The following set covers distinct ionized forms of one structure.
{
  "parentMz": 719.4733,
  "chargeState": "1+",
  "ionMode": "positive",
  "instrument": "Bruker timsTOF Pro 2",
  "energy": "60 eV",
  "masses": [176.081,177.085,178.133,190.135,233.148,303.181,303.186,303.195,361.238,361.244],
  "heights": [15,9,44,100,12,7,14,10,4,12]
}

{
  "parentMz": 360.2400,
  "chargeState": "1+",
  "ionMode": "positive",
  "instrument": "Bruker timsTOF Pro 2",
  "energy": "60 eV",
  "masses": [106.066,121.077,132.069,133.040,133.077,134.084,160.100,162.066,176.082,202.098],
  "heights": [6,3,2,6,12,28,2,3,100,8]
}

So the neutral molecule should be 359.2330 from 719.4733 as [2M+H]+; 359.2327 from 360.2400 as [M+H]+.
Question: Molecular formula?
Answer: C19H29N5O2
Question: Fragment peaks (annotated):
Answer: from the [2M+H]+ precursor, 303.181 C16H23N4O2+; 190.135 C11H16N3+; 178.133 C10H16N3+; 176.081 C9H10N3O+
Question: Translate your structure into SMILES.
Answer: CN1CCN(c2ccc(CNC(=O)N3CCC4(CCOC4)C3)cn2)CC1
